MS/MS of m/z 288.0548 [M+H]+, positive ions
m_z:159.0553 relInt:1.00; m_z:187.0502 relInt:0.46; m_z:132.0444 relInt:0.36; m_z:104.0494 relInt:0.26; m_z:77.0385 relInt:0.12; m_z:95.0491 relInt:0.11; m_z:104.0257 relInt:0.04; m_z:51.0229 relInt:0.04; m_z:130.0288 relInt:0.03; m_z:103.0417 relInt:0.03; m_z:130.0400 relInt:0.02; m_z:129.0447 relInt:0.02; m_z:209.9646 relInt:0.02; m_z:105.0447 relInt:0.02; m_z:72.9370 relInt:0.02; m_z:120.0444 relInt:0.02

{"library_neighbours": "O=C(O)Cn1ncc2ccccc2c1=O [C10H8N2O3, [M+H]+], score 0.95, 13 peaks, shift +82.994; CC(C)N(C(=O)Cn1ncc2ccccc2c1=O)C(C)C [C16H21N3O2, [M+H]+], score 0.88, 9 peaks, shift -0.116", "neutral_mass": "287.0477", "formula": "C12H9N5O2S", "fragments": "187.0502 C10H7N2O2+, 159.0553 C9H7N2O+, 130.0288 C8H4NO+, 77.0385 C6H5+", "rdbe": "11", "smiles": "O=C(Cn1ncc2ccccc2c1=O)Nc1nncs1", "instrument": "Orbitrap ID-X, MSn scans merged into one pseudo-MS2", "collision_energy": "merged NCE 15/20/40/60"}
